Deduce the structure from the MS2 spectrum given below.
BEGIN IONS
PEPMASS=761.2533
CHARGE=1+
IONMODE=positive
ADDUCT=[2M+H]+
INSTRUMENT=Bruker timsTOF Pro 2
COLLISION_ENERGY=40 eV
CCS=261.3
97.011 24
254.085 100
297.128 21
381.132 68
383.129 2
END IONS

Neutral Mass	380.1228
Formula	C18H24N2O3S2
Rdbe	8
Groups	amide; sulfonamide; benzene ring; thiophene
Smiles	CCN(CC)S(=O)(=O)c1cc(C(=O)N(C)Cc2cccs2)ccc1C
